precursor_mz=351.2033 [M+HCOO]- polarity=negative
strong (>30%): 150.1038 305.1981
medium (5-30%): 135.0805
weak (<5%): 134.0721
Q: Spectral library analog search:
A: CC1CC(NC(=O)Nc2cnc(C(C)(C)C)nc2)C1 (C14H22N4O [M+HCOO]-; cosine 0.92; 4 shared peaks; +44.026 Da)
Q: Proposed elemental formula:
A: C16H26N4O2
Q: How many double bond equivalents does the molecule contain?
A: 6
Q: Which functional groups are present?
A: urea; pyrimidine
Q: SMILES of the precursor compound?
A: C1COCCC1C(C)NC(=O)Nc1cnc(C(C)(C)C)nc1
Q: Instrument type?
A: Bruker timsTOF Pro 2
Q: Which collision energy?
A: 20/40/60 eV combined
Q: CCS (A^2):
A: 195.6
